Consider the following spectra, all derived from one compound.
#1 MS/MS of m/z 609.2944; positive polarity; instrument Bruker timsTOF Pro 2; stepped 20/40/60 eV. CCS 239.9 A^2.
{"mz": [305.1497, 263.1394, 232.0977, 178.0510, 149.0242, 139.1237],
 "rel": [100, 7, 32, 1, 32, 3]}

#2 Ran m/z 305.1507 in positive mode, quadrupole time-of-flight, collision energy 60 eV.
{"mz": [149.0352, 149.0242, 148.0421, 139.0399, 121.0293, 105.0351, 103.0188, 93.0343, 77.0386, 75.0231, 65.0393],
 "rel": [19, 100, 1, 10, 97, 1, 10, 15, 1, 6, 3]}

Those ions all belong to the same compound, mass 304.1436 from 609.2944 as [2M+H]+, 304.1434 from 305.1507 as [M+H]+.
{"formula": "C16H20N2O4", "fragments": "from the [2M+H]+ precursor, 305.1497 C16H21N2O4+, 263.1394 C14H19N2O3+, 232.0977 C13H14NO3+, 149.0242 C8H5O3+", "smiles": "CC(=O)N(C)C1CCN(C(=O)c2ccc(C(=O)O)cc2)CC1", "name": "4-[4-(N-methylacetamido)piperidine-1-carbonyl]benzoic acid"}
